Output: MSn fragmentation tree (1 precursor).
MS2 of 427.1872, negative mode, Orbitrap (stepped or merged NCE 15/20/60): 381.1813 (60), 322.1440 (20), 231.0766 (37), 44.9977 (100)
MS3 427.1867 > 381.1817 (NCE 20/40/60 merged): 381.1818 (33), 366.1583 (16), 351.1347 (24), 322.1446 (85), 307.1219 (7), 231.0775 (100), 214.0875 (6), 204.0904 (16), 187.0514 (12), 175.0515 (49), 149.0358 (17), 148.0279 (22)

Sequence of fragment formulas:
C23H27N2O6- -(CH2O2)-> C22H25N2O4-
Fragmented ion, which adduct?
[M+HCOO]-
What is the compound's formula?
C22H26N2O4
Proposed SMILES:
COc1ccc(CCC(=O)Nc2ccc(OC)c(N3CCCCC3=O)c2)cc1
